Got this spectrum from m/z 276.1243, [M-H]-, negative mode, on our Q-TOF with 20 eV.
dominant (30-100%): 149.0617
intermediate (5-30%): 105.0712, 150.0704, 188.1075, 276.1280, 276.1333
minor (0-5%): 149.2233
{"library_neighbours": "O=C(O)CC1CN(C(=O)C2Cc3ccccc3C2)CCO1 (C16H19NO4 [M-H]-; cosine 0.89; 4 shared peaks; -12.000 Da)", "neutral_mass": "277.1314", "formula": "C15H19NO4", "fragments": "105.0712 C8H9-", "smiles": "Cc1ccc(C)c(C(=O)N2CCOC(CC(=O)O)C2)c1"}
